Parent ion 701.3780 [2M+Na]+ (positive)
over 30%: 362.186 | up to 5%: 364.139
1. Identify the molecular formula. C20H25N3O2
2. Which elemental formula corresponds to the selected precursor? C40H50N6NaO4+
3. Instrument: Bruker timsTOF Pro 2
4. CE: 20 eV
5. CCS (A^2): 256.7
